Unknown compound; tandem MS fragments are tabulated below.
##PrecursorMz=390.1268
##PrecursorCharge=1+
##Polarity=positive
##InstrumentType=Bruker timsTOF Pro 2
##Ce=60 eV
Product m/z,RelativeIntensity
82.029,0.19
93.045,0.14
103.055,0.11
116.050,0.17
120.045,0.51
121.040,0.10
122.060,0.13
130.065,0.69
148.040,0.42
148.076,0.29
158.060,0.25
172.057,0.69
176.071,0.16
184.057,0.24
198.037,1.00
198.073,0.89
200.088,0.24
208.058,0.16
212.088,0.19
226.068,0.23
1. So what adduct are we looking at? [M+H]+
2. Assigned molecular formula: C19H17F2N3O4
3. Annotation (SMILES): O=C(CCc1nc(-c2ccco2)no1)N1CCCc2cc(OC(F)F)ccc21
4. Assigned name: 1-[6-(difluoromethoxy)-1,2,3,4-tetrahydroquinolin-1-yl]-3-[3-(furan-2-yl)-1,2,4-oxadiazol-5-yl]propan-1-one
